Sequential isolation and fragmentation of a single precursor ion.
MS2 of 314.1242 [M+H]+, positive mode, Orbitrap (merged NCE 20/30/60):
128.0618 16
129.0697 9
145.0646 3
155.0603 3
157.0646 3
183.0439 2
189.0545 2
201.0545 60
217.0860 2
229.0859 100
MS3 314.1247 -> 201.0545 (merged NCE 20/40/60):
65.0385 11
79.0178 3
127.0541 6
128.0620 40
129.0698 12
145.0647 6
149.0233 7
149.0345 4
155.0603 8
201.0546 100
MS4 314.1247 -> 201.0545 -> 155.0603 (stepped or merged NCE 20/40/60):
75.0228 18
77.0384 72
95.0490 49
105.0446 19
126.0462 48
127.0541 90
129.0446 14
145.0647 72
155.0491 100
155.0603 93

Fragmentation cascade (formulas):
C15H16N5O3+ -(C3H7N5)-> C12H9O3+
Question: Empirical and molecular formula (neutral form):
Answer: C15H15N5O3
Question: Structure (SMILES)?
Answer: CCOC(=O)c1ccc(-c2ccc(CNc3nn[nH]n3)o2)cc1
